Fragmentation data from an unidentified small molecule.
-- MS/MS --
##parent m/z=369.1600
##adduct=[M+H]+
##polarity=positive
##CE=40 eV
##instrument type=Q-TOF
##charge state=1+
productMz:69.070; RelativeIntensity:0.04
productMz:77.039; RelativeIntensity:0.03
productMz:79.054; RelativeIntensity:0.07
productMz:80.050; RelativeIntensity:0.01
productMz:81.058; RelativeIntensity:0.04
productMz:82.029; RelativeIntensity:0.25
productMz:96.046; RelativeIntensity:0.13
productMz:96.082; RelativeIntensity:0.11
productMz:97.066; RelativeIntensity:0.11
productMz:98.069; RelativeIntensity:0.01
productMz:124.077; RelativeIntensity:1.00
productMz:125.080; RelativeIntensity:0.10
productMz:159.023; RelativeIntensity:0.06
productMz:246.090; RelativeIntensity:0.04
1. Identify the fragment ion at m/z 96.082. C6H10N+
2. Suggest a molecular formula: C16H24N4O4S
3. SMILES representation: Cc1nn(Cc2ncoc2C(C)C)c(C)c1S(=O)(=O)N1CCOCC1
4. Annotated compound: 4-[(3,5-dimethyl-1-{[5-(propan-2-yl)-1,3-oxazol-4-yl]methyl}-1H-pyrazol-4-yl)sulfonyl]morpholine
